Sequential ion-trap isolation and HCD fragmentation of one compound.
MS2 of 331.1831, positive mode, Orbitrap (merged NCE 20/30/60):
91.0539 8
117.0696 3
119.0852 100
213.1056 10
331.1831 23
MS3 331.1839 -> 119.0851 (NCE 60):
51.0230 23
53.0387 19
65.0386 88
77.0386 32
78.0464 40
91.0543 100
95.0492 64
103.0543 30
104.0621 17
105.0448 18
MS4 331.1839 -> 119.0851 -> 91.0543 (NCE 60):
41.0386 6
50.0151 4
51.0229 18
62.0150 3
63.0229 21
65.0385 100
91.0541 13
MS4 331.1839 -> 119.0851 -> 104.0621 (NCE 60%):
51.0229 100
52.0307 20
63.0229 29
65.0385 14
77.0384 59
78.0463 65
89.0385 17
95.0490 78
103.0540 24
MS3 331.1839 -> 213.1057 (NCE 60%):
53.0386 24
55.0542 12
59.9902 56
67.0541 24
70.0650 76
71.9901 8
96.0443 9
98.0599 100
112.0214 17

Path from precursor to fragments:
C19H27N2OS+ -(C10H16N2OS)-> C9H11+ -(C2H4)-> C7H7+
C19H27N2OS+ -(C10H16N2OS)-> C9H11+ -(CH3)-> C8H8+
C19H27N2OS+ -(C9H10)-> C10H17N2OS+
1. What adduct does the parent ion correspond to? [M+H]+
2. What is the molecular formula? C19H26N2OS
3. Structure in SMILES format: Cc1ccc(C)c(CSc2nc(=O)c(CCCCC)c(C)[nH]2)c1
